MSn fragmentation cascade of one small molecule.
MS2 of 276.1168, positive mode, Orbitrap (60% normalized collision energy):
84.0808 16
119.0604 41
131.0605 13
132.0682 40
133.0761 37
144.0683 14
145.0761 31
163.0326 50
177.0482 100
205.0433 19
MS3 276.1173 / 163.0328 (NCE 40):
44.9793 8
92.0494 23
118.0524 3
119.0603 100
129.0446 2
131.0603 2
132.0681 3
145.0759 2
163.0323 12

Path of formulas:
C14H18N3OS+, minus C6H11NO gives C8H7N2S+
1. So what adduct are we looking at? [M+H]+
2. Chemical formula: C14H17N3OS
3. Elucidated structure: CC1CN(C(=O)CSc2nc3ccccc3n2C)C1
